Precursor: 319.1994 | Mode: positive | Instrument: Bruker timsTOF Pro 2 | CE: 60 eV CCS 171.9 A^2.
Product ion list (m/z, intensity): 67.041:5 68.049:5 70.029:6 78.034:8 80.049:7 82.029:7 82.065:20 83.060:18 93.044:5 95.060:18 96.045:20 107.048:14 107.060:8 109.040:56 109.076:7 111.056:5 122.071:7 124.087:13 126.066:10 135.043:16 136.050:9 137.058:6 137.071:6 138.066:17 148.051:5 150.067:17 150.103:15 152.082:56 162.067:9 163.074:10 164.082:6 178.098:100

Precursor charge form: [M+H]+
Monoisotopic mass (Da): 318.1917
Precursor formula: C14H23N8O+
Peak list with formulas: 178.098 C9H12N3O+; 152.082 C7H10N3O+; 109.040 C5H5N2O+
m/z 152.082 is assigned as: C7H10N3O+
Precursor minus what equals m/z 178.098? C5H11N5
Based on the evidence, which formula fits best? C14H22N8O
What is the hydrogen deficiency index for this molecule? 8
Contained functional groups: methoxy; tertiary amine; aniline nitrogen; piperazine; pyrimidine
Give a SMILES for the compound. CCCn1nnnc1CN1CCN(c2nccc(OC)n2)CC1
